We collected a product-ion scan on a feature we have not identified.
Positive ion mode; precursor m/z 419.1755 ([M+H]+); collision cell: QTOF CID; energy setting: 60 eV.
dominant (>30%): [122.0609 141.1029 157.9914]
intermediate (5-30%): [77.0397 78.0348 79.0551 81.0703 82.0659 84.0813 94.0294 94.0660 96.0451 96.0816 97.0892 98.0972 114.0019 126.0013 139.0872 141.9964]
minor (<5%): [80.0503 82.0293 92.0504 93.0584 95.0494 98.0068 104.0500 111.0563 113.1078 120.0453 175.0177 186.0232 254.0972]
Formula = C20H26N4O4S
Smiles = CCOc1ccncc1S(=O)(=O)N1CCCCC1CNC(=O)Nc1ccccc1
